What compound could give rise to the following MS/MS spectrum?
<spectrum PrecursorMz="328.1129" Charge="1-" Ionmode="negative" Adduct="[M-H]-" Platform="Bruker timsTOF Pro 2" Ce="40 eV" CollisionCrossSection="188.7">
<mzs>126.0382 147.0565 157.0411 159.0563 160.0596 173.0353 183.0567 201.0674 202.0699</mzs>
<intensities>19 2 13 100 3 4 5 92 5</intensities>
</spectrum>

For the [M-H]- case the neutral comes to 328.1129 + 1.0073 = 329.1202 Da.
With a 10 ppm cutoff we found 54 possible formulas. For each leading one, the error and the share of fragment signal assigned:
C8H21FN7O2PS +0.8 ppm, 99%
C17H19N3O2S +1.2 ppm, 99%
C14H20FN3O3S -2.3 ppm, 98%
C10H16FN9OS +5.8 ppm, 98%
Tie-break: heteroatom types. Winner C17H19N3O2S (+1.2 ppm, RDBE 10); runner-up C8H21FN7O2PS needs more element kinds.
Major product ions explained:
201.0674 C11H9N2O2-, loss of C6H9NS
183.0567 C11H7N2O-, loss of C6H11NOS
173.0353 C9H5N2O2-, loss of C8H13NS
159.0563 C9H7N2O-, loss of C8H11NOS
157.0411 C9H5N2O-, loss of C8H13NOS
126.0382 C6H8NS-, loss of C11H10N2O2
Spectrum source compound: CC(C)c1ncc(C(=O)Nc2ccc3c(c2)CCCC(=O)N3)s1, C17H19N3O2S.
